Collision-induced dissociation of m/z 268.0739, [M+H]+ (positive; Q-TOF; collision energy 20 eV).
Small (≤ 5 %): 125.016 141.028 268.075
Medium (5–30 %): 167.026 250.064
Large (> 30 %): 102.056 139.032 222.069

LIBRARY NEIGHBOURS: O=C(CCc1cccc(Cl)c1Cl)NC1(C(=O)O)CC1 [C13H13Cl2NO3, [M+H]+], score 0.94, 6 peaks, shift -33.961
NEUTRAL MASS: 267.0662
FORMULA: C13H14ClNO3
SMILES: O=C(CCc1ccccc1Cl)NC1(C(=O)O)CC1
